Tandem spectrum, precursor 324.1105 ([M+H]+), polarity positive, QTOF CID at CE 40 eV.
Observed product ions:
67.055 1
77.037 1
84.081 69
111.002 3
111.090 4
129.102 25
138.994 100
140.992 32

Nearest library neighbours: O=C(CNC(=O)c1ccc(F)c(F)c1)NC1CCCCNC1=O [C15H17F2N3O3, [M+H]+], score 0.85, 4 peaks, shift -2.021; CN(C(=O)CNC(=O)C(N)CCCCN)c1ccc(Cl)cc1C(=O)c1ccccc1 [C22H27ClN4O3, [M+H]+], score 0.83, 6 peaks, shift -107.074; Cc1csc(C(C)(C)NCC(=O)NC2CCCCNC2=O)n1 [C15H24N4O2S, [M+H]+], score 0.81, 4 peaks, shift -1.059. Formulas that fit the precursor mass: C15H18ClN3O3 (-1.4 ppm), C10H18ClF4N3O2 (+2.6 ppm), C12H18FNO8 (+4.9 ppm), C21H13N3O (-8.2 ppm); 55 CHNOPSFCl formulas within 10 ppm. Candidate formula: C15H18ClN3O3. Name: 2-[(2-chlorophenyl)formamido]-N-(2-oxoazepan-3-yl)acetamide. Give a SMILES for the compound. O=C(CNC(=O)c1ccccc1Cl)NC1CCCCNC1=O.
